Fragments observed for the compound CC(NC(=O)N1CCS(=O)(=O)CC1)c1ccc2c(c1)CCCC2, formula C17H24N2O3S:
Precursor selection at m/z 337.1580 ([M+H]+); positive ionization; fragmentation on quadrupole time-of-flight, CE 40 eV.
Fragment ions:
abundant (30-100%) at m/z 117.070 [C9H9+]; 159.118 [C12H15+].
less abundant (5-30%) at m/z 131.086 [C10H11+]; 136.043 [C4H10NO2S+].
low abundance (0-5%) at m/z 91.054 [C7H7+]; 162.022 [C5H8NO3S+].
